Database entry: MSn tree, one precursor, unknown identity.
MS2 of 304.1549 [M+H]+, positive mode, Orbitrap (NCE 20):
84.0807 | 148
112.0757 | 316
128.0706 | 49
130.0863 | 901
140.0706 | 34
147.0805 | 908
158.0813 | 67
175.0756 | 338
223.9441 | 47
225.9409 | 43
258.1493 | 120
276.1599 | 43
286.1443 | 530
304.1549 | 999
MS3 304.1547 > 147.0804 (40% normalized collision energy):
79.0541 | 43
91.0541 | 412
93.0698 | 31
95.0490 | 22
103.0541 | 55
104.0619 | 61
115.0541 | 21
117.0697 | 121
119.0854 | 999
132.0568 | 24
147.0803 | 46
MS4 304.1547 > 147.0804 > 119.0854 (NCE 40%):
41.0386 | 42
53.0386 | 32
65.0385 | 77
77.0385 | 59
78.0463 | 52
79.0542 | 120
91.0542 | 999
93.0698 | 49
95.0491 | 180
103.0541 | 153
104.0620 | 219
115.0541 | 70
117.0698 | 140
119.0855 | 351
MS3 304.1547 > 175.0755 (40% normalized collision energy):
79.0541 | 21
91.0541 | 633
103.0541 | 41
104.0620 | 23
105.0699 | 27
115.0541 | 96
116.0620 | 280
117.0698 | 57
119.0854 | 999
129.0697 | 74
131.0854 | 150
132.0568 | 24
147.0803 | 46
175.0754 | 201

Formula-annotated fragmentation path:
C17H22NO4+ -(C7H11NO3)-> C10H11O+ -(CO)-> C9H11+
C17H22NO4+ -(C6H11NO2)-> C11H11O2+
- Which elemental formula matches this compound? C17H21NO4
- Annotation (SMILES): Cc1cc2c(cc1C)OC(C(=O)N1CCCC(C(=O)O)C1)C2
